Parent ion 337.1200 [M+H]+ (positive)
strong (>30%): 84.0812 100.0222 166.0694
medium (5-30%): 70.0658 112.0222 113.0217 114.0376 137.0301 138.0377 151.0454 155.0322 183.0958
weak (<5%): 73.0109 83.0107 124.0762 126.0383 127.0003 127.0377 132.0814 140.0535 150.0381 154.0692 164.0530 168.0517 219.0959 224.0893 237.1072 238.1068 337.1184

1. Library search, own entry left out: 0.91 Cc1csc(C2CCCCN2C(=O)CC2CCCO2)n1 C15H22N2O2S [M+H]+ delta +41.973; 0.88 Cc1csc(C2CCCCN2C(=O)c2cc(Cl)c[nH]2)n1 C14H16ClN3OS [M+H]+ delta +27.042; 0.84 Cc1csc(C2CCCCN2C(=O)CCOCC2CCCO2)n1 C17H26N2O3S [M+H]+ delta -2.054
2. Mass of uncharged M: 336.1119
3. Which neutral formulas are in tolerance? C13H22Cl2N4O2 (+2.2 ppm), C14H19F3N2O2S (+2.4 ppm), C12H22ClN4O3P (+2.7 ppm), C11H23F2O7P (-6.6 ppm); 81 CHNOPSFCl formulas within 10 ppm
4. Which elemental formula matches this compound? C14H19F3N2O2S
5. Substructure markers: 84.0812 = tetrahydropyridinium (piperidine type)
6. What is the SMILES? c1(C)csc(C2CCCCN2C(=O)CCOCC(F)(F)F)n1
7. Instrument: Bruker timsTOF Pro 2
8. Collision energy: 40 eV
9. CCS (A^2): 163.5
